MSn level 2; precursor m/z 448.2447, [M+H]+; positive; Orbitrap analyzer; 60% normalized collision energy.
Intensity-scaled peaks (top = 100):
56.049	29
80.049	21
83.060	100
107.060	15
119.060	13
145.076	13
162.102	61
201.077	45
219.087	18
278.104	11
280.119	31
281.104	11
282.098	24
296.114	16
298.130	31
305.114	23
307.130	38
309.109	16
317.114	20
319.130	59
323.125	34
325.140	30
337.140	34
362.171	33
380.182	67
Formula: C24H29N7O2. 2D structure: CC(=O)c1c(C)c2cnc(Nc3ccc(N4CCNCC4)cn3)nc2n(C2CCCC2)c1=O. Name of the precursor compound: Palbociclib.
